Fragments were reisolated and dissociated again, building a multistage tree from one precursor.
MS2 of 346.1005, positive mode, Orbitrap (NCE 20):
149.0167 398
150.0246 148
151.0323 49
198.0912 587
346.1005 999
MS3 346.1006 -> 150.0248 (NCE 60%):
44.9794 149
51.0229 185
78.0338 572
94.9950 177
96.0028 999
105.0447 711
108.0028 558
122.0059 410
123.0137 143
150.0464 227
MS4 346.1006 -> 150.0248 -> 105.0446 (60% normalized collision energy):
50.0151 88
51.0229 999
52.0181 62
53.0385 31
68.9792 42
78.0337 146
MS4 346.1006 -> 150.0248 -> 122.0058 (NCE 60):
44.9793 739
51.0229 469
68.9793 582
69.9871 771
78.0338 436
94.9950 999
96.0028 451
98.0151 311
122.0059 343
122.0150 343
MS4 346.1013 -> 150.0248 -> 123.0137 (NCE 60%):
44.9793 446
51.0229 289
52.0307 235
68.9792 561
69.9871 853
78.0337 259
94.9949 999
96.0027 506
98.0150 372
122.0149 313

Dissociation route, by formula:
C20H16N3OS+ -(C13H10NO)-> C7H6N2S+ -(CHS)-> C6H5N2+
C20H16N3OS+ -(C13H10NO)-> C7H6N2S+ -(CH2N)-> C6H4NS+
C20H16N3OS+ -(C13H10NO)-> C7H6N2S+ -(CHN)-> C6H5NS+
- PRECURSOR_TYPE: [M+H]+
- MolecularFormula: C20H15N3OS
- Top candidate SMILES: C(=NNc1nc2ccccc2s1)c1cccc(Oc2ccccc2)c1
